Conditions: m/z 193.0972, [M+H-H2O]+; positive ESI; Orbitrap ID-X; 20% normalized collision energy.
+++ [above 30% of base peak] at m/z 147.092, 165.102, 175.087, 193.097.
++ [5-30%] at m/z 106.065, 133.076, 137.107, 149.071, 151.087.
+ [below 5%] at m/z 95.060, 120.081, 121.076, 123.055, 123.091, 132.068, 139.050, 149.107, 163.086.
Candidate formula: C10H14N2O3. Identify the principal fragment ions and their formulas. 175.087 C10H11N2O+, 165.102 C9H13N2O+, 151.087 C8H11N2O+, 149.071 C8H9N2O+, 147.092 C9H11N2+, 137.107 C8H13N2+, 133.076 C8H9N2+, 106.065 C7H8N+. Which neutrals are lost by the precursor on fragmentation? H2O (water) to 175.087, CO (carbon monoxide) to 165.102, CH2O2 (formic acid (or H2O + CO)) to 147.092. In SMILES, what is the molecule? Cn1cc(C(=O)O)c(C2CCOCC2)n1.
